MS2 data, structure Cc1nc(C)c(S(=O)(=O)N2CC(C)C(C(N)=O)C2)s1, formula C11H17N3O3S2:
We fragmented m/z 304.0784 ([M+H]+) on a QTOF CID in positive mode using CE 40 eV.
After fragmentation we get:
Major, > 30 %: 113.0298 [C5H7NS+]	175.9843 [C5H6NO2S2+]	207.0958 | Moderate, 5–30 %: 70.9956	82.0655 [C5H8N+]	84.0812 [C5H10N+]	111.0925 [C6H11N2+]	112.0221 [C5H6NS+]	114.0379 [C5H8NS+]	163.0548 [C5H11N2O2S+] | Minor, ≤ 5 %: 83.0496 [C5H7O+]	96.0441 [C5H6NO+]	112.0766 [C6H10NO+]	154.0691	166.0688	178.0582
Collision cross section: 161.1
